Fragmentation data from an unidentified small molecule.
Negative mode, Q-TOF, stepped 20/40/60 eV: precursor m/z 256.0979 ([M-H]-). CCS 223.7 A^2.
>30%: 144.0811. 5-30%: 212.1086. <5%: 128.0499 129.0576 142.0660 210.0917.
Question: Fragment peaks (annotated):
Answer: 212.1086 C14H14NO-; 144.0811 C10H10N-
Question: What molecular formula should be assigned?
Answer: C15H15NO3
Question: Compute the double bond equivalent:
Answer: 9
Question: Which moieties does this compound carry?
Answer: carboxylic acid; amide; benzene ring
Question: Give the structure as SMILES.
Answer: C1CC1(C(=O)O)C(=O)N1CC2(CC2)c2ccccc21
